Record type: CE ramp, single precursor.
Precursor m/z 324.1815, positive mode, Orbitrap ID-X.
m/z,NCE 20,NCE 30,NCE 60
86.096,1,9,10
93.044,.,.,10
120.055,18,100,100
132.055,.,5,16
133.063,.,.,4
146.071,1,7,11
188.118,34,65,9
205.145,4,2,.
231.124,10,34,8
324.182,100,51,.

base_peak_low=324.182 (C18H22N5O+); base_peak_high=120.055 (C6H6N3+)
Q: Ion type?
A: [M+H]+
Q: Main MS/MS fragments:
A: 231.124 C12H15N4O+, 188.118 C11H14N3+, 146.071 C8H8N3+, 132.055 C7H6N3+, 120.055 C6H6N3+
Q: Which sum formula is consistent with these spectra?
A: C18H21N5O
Q: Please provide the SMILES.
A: CC(C)CC(NC(=O)Nc1ccccc1)c1nnc2ccccn12
